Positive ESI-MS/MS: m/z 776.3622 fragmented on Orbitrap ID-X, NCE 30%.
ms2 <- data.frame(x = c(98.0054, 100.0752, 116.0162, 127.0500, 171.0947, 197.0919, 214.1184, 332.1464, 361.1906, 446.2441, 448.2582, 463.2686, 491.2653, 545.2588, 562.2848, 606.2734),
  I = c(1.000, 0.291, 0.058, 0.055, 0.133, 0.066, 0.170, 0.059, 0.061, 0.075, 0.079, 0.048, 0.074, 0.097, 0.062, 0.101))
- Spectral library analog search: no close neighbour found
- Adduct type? [M+H]+
- Which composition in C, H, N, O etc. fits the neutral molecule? C40H53N7O5S2
- Note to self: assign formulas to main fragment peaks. 606.2734 C32H40N5O5S+, 491.2653 C28H35N4O4+, 446.2441 C27H32N3O3+, 214.1184 C9H16N3O3+, 197.0919 C9H13N2O3+, 171.0947 C8H15N2S+, 100.0752 C5H10NO+, 98.0054 C4H4NS+
- How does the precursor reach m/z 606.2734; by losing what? C8H14N2S
- Can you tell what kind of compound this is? Amino acids, peptides, and analogues
- What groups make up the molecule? amide, tertiary amine, urea, carbamate, benzene ring, morpholine, thiazole
- Structure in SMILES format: C1COCCN1CCC(NC(=O)N(C)Cc1csc(C(C)C)n1)C(=O)NC(CCC(Cc1ccccc1)NC(=O)OCc1cncs1)Cc1ccccc1
- What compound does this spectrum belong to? Cobicistat
